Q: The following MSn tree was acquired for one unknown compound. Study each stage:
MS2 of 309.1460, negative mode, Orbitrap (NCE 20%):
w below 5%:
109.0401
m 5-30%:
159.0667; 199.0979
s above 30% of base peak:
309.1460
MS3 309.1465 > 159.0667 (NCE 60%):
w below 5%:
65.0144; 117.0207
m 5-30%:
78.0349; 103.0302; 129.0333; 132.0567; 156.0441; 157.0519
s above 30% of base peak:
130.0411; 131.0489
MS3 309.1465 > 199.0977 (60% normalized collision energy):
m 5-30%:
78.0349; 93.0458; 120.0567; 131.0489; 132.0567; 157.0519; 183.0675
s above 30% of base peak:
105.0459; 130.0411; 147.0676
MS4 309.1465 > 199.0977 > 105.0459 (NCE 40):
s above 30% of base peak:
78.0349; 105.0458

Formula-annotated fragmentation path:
C16H17N6O- -(C8H10N2O)-> C8H7N4-
C16H17N6O- -(C5H6N2O)-> C11H11N4- -(C5H6N2)-> C6H5N2-
adduct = [M-H]-
formula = C16H18N6O
smiles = n1cnc(N2CC(Cn3nc(C)ccc3=O)C2)c2[nH]c(C)cc12
